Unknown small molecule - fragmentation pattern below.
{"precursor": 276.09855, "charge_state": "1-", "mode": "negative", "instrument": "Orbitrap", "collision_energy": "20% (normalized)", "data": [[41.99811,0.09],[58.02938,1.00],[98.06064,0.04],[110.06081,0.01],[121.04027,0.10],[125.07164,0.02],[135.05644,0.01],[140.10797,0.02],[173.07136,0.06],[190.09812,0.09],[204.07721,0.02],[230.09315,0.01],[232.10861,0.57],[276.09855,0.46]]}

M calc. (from [M-H]-): 276.09855 + 1.0073 = 277.1058 Da
Only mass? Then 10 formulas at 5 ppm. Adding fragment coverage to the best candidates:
C11H17F2N3OS -0.8 ppm, 67%
C8H16ClN7O2 +1.5 ppm, 68%
C13H15N3O4 -1.6 ppm, 99%
C8H15F4N3O3 +3.1 ppm, 56%
C8H18F3N3O2S -4.9 ppm, 84%
C8H18F3N3O2S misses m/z 190.09812; C13H15N3O4 gets it as C10H12N3O-.
In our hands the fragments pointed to C13H15N3O4: -1.6 ppm, RDBE 8.
The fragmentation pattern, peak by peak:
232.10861 C12H14N3O2-, loss of carbon dioxide (CO2)
190.09812 C10H12N3O-, loss of C3H2O3
173.07136 C10H9N2O-, loss of C3H5NO3
121.04027 C6H5N2O-, loss of C7H9NO3
98.06064 C5H8NO-, loss of C8H6N2O3
58.02938 C2H4NO-, loss of C11H10N2O3
41.99811 CNO-, loss of C12H14N2O3; cyanate
Which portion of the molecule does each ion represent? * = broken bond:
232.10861 *c1ccc(C(=O)N2CCC(NC(C)=O)C2)cn1
190.09812 *NC1CCN(C(=O)c2ccc(*)nc2)C1
173.07136 *c1ccc(C(=O)N2CCC(*)C2)cn1
58.02938 *NC(C)=O
Compound: C(=O)(O)c1ccc(C(=O)N2CCC(NC(C)=O)C2)cn1; Formula: C13H15N3O4
